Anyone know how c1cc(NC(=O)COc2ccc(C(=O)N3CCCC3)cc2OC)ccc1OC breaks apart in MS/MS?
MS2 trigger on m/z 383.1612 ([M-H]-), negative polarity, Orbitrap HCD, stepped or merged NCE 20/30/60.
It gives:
383.1640 ... 8 (C21H23N2O5-) / 325.1566 ... 10 (C19H21N2O3-) / 323.1414 ... 23 (C19H19N2O3-) / 310.1334 ... 8 (C18H18N2O3-) / 308.1188 ... 3 (C18H16N2O3-) / 295.1100 ... 6 (C17H15N2O3-) / 220.0981 ... 76 (C12H14NO3-) / 205.0747 ... 100 (C11H11NO3-) / 136.0165 ... 4 / 108.0215 ... 3
